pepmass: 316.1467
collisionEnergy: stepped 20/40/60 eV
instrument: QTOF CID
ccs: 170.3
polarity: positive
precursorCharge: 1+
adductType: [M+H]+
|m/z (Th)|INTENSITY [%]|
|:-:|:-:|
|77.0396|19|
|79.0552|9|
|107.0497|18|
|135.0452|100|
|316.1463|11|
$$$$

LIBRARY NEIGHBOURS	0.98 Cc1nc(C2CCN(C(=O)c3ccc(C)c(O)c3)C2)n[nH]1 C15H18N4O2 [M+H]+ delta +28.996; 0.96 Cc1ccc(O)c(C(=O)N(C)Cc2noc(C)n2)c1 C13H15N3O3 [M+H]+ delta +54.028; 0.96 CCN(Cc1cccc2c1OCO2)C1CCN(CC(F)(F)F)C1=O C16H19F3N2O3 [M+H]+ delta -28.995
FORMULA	C17H18FN3O2
FRAGMENTS	135.0452 C8H7O2+
SMILES	Cc1ccc(C(=O)N2CCN(c3ccc(F)cn3)CC2)cc1O
